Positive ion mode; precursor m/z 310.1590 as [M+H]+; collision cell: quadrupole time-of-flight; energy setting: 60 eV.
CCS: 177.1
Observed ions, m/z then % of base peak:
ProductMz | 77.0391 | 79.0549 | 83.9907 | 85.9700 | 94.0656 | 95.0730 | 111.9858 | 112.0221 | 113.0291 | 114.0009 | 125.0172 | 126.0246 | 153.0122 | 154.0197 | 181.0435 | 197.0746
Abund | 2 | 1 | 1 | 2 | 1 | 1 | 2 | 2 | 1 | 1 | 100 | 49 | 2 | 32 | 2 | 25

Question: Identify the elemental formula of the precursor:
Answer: C15H24N3O2S+
Question: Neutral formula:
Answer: C15H23N3O2S
Question: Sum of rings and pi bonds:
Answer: 6
Question: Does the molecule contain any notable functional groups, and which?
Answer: urea, morpholine, pyrrolidine, thiazole
Question: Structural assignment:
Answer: Cc1nc(CC(C)C)c(NC(=O)N2C3CCC2COC3)s1
Question: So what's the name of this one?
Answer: N-[2-methyl-4-(2-methylpropyl)-1,3-thiazol-5-yl]-3-oxa-8-azabicyclo[3.2.1]octane-8-carboxamide
